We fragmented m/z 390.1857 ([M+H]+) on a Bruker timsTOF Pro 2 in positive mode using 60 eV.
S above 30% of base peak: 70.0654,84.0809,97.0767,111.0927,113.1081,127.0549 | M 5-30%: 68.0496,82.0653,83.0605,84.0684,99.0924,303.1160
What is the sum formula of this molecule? C20H27N3O3S. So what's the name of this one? 2-[4-(naphthalene-2-sulfonyl)piperazin-1-yl]-N-propylpropanamide. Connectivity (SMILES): CCCNC(=O)C(C)N1CCN(S(=O)(=O)c2ccc3ccccc3c2)CC1.
